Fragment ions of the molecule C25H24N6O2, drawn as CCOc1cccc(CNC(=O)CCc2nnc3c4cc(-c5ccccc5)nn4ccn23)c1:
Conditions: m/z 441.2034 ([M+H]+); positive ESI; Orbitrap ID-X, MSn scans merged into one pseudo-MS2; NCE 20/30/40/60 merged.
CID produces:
Mass	rel_int	label
79.054	10	C6H7+
91.054	8	C7H7+
107.049	14	C7H7O+
117.045	9
135.080	31	C9H11O+
248.093	70	C14H10N5+
290.104	100	C16H12N5O+
441.203	59	C25H25N6O2+
